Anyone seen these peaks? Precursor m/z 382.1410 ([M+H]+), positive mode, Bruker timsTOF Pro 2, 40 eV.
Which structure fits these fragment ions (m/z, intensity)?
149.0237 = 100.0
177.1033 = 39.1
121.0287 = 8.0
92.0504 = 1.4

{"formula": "C20H19N3O5", "smiles": "O=C(CNC(=O)c1ccc2c(c1)OCO2)Nc1cccc(N2CCCC2=O)c1"}
